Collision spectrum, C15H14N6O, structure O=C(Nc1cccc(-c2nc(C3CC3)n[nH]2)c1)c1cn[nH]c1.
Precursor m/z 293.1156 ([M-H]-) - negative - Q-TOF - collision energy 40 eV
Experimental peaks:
strong (>30%): 199.0991 [C11H11N4-] 225.0786 [C12H9N4O-]
medium (5-30%): 67.0312 [C3H3N2-]
weak (<5%): 117.0481
